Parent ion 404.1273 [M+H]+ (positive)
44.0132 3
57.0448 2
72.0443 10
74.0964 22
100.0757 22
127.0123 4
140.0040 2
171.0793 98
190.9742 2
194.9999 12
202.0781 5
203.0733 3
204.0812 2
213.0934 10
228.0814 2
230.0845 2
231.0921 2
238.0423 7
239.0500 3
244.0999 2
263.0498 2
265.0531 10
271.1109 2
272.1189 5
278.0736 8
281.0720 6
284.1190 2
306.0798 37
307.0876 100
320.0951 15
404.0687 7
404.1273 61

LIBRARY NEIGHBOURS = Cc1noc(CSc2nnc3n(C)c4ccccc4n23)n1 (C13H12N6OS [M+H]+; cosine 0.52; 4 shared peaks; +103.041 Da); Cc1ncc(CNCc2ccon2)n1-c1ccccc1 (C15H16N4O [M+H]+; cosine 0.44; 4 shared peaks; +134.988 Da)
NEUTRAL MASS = 403.1200
CANDIDATE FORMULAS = C22H18ClN5O (+0.1 ppm), C11H23ClFN7O4S (-1.1 ppm), C12H24ClFN5O5P (+3.1 ppm), C17H18ClF4N5 (+3.3 ppm), C19H24ClF2NO2S (+3.9 ppm); 80 CHNOPSFCl formulas within 5 ppm
FORMULA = C22H18ClN5O
NAME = BET-BAY 002
SMILES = Cc1nnc(CC2C=C(c3ccc(Cl)cc3)c3ccccc3-n3c(C)nnc32)o1
INSTRUMENT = Orbitrap ID-X
COLLISION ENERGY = stepped or merged NCE 20/45/60
